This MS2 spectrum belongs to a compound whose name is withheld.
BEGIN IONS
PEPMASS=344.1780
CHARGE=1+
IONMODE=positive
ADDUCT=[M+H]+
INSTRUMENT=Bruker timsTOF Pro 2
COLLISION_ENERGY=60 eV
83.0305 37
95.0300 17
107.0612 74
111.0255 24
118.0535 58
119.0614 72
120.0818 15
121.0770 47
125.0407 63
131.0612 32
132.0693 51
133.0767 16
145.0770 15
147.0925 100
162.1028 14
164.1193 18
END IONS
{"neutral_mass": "343.1696", "precursor_ion": "C19H23FN3O2+", "fragments": "125.0407 C7H6FO+; 111.0255 C6H4FO+; 83.0305 C5H4F+", "formula": "C19H22FN3O2", "rdbe": "10", "smiles": "CCC(Oc1ccccc1F)C(=O)N1CCC(c2ccncn2)CC1"}
